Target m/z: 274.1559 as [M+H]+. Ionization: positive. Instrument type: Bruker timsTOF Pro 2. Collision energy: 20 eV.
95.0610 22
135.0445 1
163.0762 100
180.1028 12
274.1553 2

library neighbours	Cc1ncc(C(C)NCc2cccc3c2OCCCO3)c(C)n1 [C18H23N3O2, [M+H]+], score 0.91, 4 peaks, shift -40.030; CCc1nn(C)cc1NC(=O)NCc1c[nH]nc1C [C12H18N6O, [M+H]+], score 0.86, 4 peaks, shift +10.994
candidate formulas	C8H19N9S (+0.8 ppm), C12H20FN3O3 (-0.9 ppm), C15H19N3O2 (+3.3 ppm); 14 CHNOPSFCl formulas within 10 ppm
formula	C15H19N3O2
fragments	180.1028 C10H14NO2+, 163.0762 C10H11O2+, 95.0610 C5H7N2+
groups	secondary amine, benzene ring, pyrazole
smiles	Cc1n[nH]cc1CNCc1cccc2c1OCCCO2
